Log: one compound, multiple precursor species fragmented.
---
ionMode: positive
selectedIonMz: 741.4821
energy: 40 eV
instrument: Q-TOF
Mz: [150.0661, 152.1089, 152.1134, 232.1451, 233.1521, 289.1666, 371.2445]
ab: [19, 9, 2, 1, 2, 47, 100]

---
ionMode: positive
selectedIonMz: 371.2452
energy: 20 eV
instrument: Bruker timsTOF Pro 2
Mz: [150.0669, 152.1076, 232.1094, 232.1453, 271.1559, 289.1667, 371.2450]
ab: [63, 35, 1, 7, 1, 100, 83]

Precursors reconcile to 370.2374 from 741.4821 as [2M+H]+; 370.2379 from 371.2452 as [M+H]+.
Formula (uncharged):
C21H30N4O2
Annotate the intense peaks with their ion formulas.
from the [M+H]+ precursor, 289.1667 C15H21N4O2+; 232.1453 C13H18N3O+; 152.1076 C9H14NO+; 150.0669 C7H8N3O+
Deduced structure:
O=C1CCC2CN(c3cncc(OC4CCCCC4)n3)CCC2N1C1CC1
